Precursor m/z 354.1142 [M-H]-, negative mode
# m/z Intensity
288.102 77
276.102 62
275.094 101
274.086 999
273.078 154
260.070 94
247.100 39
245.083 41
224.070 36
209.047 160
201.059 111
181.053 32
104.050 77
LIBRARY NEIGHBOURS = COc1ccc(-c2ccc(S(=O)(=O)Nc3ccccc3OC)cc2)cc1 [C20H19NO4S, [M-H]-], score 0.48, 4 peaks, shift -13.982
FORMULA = C20H18FNO4
PRECURSOR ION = C20H17FNO4-
CLASS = Biphenyls and derivatives
SMILES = COc1cccc(-c2ccc(NC(=O)C3=C(C(=O)O)CCC3)c(F)c2)c1
NAME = Vidofludimus
INSTRUMENT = Orbitrap ID-X
COLLISION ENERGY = NCE 60
